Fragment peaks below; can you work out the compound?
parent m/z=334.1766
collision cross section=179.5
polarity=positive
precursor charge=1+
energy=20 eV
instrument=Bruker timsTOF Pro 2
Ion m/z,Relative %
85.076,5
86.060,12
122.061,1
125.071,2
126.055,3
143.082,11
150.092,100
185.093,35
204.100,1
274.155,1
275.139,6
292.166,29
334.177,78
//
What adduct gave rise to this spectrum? [M+H]+. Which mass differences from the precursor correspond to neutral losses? C2H2O (ketene) to 292.166. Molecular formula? C17H23N3O4. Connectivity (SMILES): CCOc1ccc(N2CC(C(=O)NCCNC(C)=O)CC2=O)cc1.
